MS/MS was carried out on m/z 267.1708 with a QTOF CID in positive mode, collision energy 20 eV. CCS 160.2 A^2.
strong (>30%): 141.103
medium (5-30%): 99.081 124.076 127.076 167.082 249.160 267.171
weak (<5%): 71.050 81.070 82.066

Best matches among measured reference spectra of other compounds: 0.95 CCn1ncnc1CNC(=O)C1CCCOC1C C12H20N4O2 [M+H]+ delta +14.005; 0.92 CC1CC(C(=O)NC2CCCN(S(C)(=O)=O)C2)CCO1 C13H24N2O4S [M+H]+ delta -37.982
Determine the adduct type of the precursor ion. [M+H]+
Computed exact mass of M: 266.1630
Determine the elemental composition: C14H22N2O3
Translate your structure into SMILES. Cc1noc(C)c1CCNC(=O)C1CCCOC1C
